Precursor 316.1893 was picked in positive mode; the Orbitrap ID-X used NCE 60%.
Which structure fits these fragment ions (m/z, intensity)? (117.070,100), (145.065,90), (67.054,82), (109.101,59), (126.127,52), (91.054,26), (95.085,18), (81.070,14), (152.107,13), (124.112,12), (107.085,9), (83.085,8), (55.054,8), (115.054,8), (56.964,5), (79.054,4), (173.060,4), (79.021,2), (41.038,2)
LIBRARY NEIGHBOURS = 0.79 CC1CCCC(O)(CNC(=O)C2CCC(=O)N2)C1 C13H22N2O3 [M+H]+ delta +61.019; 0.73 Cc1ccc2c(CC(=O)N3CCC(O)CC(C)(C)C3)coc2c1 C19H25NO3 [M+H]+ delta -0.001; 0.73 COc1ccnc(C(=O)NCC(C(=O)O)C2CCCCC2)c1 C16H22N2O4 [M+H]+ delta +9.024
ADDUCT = [M+H]+
CANDIDATE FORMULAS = C14H25F4NO2 (-0.4 ppm), C17H24F3NO (+3.3 ppm), C15H21N7O (+4.0 ppm), C19H25NO3 (-4.5 ppm); 11 CHNOPSFCl formulas within 5 ppm
FORMULA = C19H25NO3
FRAGMENTS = 145.065 C10H9O+; 117.070 C9H9+; 67.054 C5H7+
DIAGNOSTIC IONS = 91.054 = benzyl/tropylium
CLASS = Phenylpropanoids and polyketides > Phenylpropanoic acids
SMILES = O=C(O)C(CC(=O)N1CC2CCCCC2C1)Cc1ccccc1
NAME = Mitiglinide
